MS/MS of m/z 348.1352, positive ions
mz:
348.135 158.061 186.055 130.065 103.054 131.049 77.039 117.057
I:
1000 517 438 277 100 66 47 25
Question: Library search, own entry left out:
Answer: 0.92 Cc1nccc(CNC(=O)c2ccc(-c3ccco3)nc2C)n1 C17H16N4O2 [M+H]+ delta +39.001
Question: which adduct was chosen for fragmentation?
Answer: [M+H]+
Question: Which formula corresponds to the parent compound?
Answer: C20H17N3O3
Question: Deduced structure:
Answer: Cc1nc(-c2ccco2)ccc1C(=O)Nc1ccc2c(c1)CCC(=O)N2
Question: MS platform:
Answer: Bruker timsTOF Pro 2
Question: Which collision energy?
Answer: stepped 20/40/60 eV
Question: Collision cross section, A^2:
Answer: 191.3
